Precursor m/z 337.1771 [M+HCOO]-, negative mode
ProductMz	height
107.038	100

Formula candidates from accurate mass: C16H24N2O3 (+0.7 ppm), C14H29O4P (-5.0 ppm), C15H29ClO3 (-5.6 ppm), C16H24F4 (-8.6 ppm); 14 CHNOPSFCl formulas within 10 ppm
Give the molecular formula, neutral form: C16H24N2O3
What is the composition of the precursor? C17H25N2O5-
Predicted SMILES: Cn1cc(C(=O)NCC2CCOC2C(C)(C)C)ccc1=O
MS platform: Bruker timsTOF Pro 2
CE: 60 eV
Collision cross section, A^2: 184.4
